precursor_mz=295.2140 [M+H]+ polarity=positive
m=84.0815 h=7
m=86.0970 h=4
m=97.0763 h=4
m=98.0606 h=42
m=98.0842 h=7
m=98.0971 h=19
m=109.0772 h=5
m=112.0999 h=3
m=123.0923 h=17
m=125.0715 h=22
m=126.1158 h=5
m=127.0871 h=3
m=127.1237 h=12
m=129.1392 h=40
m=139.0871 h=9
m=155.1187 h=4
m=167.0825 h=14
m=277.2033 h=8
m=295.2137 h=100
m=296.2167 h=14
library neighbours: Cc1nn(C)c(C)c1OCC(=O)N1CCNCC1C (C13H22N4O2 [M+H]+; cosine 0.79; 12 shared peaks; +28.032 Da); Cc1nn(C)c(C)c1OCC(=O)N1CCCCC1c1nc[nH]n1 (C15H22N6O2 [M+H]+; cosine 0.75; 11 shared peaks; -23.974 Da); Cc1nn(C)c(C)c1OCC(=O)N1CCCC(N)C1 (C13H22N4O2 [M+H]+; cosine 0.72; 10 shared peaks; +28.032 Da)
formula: C15H26N4O2
groups: amide, tertiary amine, piperazine, pyrazole
name: 1-(2-ethyl-4-methylpiperazin-1-yl)-2-[(1,3,5-trimethyl-1H-pyrazol-4-yl)oxy]ethan-1-one
smiles: CCC1CN(C)CCN1C(=O)COc1c(C)nn(C)c1C
instrument: Bruker timsTOF Pro 2
collision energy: stepped 20/40/60 eV
